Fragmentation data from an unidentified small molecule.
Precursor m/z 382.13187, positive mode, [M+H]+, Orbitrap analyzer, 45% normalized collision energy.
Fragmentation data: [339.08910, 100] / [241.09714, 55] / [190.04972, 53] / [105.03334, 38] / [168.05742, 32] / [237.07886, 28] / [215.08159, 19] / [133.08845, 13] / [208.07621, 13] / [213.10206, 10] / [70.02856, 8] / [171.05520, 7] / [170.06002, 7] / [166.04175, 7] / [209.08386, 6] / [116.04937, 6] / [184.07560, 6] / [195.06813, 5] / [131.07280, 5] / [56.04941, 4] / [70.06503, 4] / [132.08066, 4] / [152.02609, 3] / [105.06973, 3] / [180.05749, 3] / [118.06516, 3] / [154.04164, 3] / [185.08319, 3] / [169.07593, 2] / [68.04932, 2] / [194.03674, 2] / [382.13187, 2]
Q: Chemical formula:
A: C21H20ClN3O2
Q: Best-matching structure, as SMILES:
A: c1ccccc1-c1cc(C(=O)N2CCN(c3cc(Cl)ccc3C)CC2)no1
